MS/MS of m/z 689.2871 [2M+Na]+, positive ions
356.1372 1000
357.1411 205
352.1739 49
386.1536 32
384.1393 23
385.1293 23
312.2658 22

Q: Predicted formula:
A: C20H19N3O2
Q: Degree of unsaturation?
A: 13
Q: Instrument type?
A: Bruker timsTOF Pro 2
Q: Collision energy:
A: 20 eV
